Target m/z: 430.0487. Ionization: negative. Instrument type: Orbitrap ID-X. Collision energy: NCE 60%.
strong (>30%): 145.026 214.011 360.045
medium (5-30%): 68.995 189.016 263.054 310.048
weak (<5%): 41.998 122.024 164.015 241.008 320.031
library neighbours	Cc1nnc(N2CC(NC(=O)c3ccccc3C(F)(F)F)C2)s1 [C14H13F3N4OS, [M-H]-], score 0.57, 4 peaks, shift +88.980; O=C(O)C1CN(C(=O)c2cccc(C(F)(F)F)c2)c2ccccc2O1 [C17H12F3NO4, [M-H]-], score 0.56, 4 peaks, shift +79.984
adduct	[M-H]-
formula	C17H10F9NO2
fragments	145.026 C7H4F3-; 68.995 CF3-; 41.998 CNO-
diagnostic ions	41.998 = cyanate
smiles	O=C(Nc1ccc(C(O)(C(F)(F)F)C(F)(F)F)cc1)c1ccc(C(F)(F)F)cc1
